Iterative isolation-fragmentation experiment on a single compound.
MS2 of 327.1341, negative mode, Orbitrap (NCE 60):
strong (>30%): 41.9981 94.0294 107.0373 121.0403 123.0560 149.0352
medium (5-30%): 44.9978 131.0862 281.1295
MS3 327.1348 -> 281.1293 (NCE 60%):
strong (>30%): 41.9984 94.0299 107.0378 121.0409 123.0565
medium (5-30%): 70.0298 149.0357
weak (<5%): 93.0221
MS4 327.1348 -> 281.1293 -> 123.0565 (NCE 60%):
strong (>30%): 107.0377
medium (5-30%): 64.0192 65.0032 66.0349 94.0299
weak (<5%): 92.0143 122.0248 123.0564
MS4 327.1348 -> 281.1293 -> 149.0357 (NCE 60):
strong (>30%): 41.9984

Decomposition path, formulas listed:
C18H19N2O4- -(CH2O2)-> C17H17N2O2- -(C11H10O)-> C6H7N2O-
C18H19N2O4- -(CH2O2)-> C17H17N2O2- -(C10H12)-> C7H5N2O2-
ADDUCT: [M+HCOO]-
FORMULA: C17H18N2O2
SMILES: CC1(c2ccccc2)CC1C(=O)NCc1cncc(O)c1
